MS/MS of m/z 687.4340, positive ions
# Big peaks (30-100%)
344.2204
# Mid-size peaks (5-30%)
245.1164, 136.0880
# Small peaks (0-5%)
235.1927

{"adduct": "[2M+H]+", "formula": "C17H25N7O", "smiles": "CCCC1CC1NC(=O)Nc1cnn(Cc2nnc3n2CCCC3)c1", "instrument": "Bruker timsTOF Pro 2", "collision_energy": "40 eV", "ccs": "267.4"}
